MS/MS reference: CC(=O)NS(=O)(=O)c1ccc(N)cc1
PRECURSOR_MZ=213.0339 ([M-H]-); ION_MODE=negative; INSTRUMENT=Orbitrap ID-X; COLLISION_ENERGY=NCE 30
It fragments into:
108.045 (44), 171.023 (58), 195.024 (41), 213.035 (100)
